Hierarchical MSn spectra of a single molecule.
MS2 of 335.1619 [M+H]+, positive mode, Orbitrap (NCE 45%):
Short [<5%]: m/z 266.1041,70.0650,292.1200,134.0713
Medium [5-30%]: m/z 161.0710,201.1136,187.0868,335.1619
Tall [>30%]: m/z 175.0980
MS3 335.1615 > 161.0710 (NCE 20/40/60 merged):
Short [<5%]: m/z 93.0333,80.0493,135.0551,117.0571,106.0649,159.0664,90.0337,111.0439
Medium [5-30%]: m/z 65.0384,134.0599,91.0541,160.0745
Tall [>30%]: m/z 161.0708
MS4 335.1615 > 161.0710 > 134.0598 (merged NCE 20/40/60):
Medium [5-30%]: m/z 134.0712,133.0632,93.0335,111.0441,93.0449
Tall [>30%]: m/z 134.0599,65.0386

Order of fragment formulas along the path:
C18H19N6O+ -(C9H10N4)-> C9H9N2O+ -(CHN)-> C8H8NO+
{"formula": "C18H18N6O", "smiles": "Cn1c(N2CCN(c3nc4ccccc4o3)CC2)nc2cccnc21", "name": "2-(4-{3-methyl-3H-imidazo[4,5-b]pyridin-2-yl}piperazin-1-yl)-1,3-benzoxazole"}
